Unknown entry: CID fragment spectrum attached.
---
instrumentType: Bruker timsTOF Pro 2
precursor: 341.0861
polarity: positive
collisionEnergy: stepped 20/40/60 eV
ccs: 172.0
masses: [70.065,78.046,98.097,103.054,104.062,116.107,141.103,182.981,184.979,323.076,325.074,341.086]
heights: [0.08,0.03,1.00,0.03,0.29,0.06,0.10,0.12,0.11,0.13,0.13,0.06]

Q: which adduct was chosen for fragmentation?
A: [M+H]+
Q: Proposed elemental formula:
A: C15H21BrN2O2
Q: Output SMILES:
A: CC(NC(=O)N1CCCC(C)(O)C1)c1ccc(Br)cc1
